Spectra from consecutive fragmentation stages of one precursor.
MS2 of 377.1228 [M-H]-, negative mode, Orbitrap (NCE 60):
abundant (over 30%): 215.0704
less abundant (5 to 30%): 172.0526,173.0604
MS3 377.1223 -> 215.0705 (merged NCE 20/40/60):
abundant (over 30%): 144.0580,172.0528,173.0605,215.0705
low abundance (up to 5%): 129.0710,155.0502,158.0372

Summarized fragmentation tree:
C19H21O8- -(C6H10O5)-> C13H11O3-
- Candidate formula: C19H22O8
- What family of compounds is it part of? Organic oxygen compounds > Organooxygen compounds > Carbohydrates and carbohydrate conjugates
- Can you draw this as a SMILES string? CC(=O)c1c(C)cc2cccc(O)c2c1OC1OC(CO)C(O)C(O)C1O
